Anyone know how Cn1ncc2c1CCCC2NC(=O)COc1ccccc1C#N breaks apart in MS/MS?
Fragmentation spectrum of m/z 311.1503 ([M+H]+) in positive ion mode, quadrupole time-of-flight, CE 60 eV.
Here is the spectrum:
  77.039|13%
  80.050|6%
  91.055|10%
  92.051|7%
  93.058|23%
  94.065|35%
  95.063|20%
  105.045|7%
  106.066|9%
  108.081|13%
  119.061|21%
  120.069|19%
  133.077|14%
  135.092|100%
  150.103|12%
CCS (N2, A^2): 172.1
